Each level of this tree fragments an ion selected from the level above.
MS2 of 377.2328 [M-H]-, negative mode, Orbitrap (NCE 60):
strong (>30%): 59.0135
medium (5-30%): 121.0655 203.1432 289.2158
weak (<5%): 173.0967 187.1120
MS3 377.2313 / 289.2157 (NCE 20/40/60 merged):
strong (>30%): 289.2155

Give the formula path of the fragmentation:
C22H33O5-, minus C3H4O3 gives C19H29O2-
- Formula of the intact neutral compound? C22H34O5
- Into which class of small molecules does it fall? Diterpenoids
- Annotated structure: CC(=O)OCC1=CC(=O)CC2C1(C)CCC(C)C2(C)CCC(C)CC(=O)O
